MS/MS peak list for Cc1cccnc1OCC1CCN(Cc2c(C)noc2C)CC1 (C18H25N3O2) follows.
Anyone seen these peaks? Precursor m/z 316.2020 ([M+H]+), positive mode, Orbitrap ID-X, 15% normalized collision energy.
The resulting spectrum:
peak_mz:98.0963 | intensity:19 | label:C6H12N+
peak_mz:110.0600 | intensity:6 | label:C6H8NO+
peak_mz:207.1491 | intensity:100 | label:C12H19N2O+
peak_mz:316.2021 | intensity:8 | label:C18H26N3O2+
